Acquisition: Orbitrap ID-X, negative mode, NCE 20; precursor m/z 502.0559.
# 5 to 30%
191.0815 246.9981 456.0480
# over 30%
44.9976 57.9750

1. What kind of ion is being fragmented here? [M+HCOO]-
2. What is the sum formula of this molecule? C18H17F2N3O5S2
3. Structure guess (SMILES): COc1ccc(CN(c2ncns2)S(=O)(=O)c2cc(F)c(CO)cc2F)c(OC)c1
